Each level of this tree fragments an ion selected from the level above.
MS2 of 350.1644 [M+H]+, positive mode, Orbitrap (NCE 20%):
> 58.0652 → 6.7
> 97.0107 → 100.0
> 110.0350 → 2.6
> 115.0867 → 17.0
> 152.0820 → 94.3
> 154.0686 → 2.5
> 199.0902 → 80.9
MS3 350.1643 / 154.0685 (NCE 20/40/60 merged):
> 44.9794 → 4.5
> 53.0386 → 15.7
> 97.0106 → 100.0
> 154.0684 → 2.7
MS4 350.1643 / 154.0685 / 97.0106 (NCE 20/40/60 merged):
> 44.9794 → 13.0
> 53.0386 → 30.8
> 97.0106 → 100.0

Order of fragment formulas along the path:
C16H24N5O2S+, minus C8H12N4O2 gives C8H12NS+, minus C3H7N gives C5H5S+
{"formula": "C16H23N5O2S", "smiles": "CCCn1nccc1NC(=O)NC(CC)C(=O)NCc1cccs1"}
